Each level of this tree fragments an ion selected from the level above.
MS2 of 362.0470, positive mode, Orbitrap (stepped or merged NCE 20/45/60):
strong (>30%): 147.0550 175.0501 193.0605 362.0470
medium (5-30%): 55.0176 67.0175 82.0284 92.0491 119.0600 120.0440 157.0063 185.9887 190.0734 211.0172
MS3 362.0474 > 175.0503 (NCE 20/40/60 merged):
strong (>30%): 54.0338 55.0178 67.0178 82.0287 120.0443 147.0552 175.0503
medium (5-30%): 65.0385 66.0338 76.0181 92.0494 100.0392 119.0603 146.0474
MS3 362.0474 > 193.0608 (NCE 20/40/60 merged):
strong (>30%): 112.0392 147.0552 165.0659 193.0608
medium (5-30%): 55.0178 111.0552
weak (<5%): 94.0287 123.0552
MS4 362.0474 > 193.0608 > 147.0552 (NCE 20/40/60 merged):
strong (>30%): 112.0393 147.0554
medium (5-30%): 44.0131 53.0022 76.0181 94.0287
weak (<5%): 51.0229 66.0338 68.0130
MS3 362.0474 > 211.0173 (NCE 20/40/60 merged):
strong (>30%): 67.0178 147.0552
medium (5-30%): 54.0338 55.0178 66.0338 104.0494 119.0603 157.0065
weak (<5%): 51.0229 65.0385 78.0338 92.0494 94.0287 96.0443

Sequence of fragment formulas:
C12H16N3O6S2+ -(C3H9NO4S2)-> C9H7N2O2+
C12H16N3O6S2+ -(C4H9NO3S)-> C8H7N2O3S+
Q: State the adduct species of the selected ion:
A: [M+H]+
Q: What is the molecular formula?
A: C12H15N3O6S2
Q: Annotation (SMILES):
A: CS(=O)(=O)CCNS(=O)(=O)c1ccc(N2C(=O)CCC2=O)nc1
